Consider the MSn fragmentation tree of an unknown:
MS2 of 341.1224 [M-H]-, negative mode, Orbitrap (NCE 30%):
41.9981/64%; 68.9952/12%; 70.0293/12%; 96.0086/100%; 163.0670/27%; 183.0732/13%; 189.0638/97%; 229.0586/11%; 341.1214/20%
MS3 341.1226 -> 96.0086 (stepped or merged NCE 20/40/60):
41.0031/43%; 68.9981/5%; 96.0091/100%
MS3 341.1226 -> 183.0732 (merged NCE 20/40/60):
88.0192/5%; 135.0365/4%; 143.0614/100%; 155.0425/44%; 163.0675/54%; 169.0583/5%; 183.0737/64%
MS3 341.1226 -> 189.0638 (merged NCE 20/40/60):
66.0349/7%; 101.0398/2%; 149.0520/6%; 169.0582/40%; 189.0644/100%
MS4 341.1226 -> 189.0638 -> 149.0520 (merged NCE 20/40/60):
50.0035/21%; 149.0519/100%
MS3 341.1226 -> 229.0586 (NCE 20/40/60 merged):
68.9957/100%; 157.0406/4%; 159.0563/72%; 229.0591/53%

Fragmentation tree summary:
C15H16F3N4O2- -(C6H7FN2O2)-> C9H9F2N2-
C15H16F3N4O2- -(C7H8N2O2)-> C8H8F3N2- -(F2H2)-> C8H6FN2-
1. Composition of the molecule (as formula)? C15H17F3N4O2
2. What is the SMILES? Cc1cc(CNC(=O)Cn2nc(C(F)(F)F)c3c2CCCC3)on1
3. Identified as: N-[(3-methyl-1,2-oxazol-5-yl)methyl]-2-[3-(trifluoromethyl)-4,5,6,7-tetrahydro-1H-indazol-1-yl]acetamide
